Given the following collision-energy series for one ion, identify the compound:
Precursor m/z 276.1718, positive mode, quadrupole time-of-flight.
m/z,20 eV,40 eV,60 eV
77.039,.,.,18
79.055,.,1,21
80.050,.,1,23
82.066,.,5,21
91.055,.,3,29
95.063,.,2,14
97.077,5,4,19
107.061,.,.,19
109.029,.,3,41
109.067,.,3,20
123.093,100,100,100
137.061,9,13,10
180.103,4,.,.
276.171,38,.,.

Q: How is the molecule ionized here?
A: [M+H]+
Q: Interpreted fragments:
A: 137.061 C8H9O2+, 123.093 C7H11N2+, 109.067 C7H9O+, 107.061 C6H7N2+, 97.077 C5H9N2+, 95.063 C5H7N2+, 91.055 C7H7+, 80.050 C5H6N+
Q: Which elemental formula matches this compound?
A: C15H21N3O2
Q: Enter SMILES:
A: c1(C(C)C)ccoc1C(=O)NC(C)c1cn(C)nc1C
